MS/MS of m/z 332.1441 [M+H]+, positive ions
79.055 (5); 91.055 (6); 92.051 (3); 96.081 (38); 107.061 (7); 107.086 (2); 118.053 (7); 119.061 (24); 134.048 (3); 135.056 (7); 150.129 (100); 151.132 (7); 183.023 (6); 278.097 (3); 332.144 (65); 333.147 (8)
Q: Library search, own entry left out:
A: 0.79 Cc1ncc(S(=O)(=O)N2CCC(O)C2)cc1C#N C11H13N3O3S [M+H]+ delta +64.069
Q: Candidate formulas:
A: C22H18FNO (-1.3 ppm), C9H17F4N7O2 (-3.5 ppm), C17H21N3O2S (+4.2 ppm), C22H21NS (-8.0 ppm); 51 CHNOPSFCl formulas within 10 ppm
Q: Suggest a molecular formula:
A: C17H21N3O2S
Q: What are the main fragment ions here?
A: 150.129 C10H16N+, 119.061 C7H7N2+, 118.053 C7H6N2+, 96.081 C6H10N+, 91.055 C7H7+
Q: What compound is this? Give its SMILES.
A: Cc1ncc(S(=O)(=O)N2CCCC3(CC=CCC3)C2)cc1C#N
Q: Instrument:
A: Bruker timsTOF Pro 2
Q: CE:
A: stepped 20/40/60 eV
